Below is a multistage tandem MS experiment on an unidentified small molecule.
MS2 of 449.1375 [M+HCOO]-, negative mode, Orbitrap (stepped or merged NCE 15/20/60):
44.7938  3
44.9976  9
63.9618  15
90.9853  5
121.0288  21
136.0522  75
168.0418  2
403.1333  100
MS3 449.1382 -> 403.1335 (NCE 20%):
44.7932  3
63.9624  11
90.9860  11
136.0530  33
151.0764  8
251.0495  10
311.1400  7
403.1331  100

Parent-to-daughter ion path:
C21H25N2O7S- -(CH2O2)-> C20H23N2O5S-
Question: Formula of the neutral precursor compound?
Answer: C20H24N2O5S
Question: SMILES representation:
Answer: S1(=O)(=O)CCCN1c1ccc(C)c(NC(=O)Cc2ccc(OC)c(OC)c2)c1
